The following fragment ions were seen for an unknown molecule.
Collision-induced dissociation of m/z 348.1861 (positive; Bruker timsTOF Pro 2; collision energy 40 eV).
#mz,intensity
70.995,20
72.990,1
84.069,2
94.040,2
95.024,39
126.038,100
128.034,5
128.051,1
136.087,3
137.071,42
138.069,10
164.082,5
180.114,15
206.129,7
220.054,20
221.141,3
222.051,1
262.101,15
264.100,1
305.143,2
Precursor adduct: [M+H]+
Which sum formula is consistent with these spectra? C17H25N5OS
Resolved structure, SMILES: CCc1nc(CN2CCN(C(=O)c3ccn(C(C)C)n3)CC2)cs1
